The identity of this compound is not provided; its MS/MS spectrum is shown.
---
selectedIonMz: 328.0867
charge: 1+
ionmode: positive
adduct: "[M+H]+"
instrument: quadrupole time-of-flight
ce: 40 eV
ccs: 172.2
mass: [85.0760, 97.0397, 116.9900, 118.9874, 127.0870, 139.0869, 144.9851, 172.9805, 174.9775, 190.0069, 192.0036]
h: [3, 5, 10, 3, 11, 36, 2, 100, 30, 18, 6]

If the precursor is [M+H]+, then M = 328.0867 - 1.0073 = 327.0794 Da.
Formula: C14H15ClFN3O3, +2.5 ppm, RDBE 8 (one of 72 candidates at 10 ppm).
Fragment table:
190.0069 C7H6ClFNO2+, loss of C7H10N2O
172.9805 C7H3ClFO2+, loss of C7H13N3O
139.0869 C7H11N2O+, loss of C7H5ClFNO2
127.0870 C6H11N2O+, loss of C8H5ClFNO2
116.9900 C5H3ClF+, loss of C9H13N3O3
Cleaved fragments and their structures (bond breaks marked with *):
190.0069 *NC(=O)c1cc(F)cc(Cl)c1O
172.9805 *C(=O)c1cc(F)cc(Cl)c1O
139.0869 *CCc1nc(C(C)C)no1
127.0870 *Cc1nc(C(C)C)no1
These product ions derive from c1(Cl)cc(F)cc(C(=O)NCCc2nc(C(C)C)no2)c1O, molecular formula C14H15ClFN3O3.
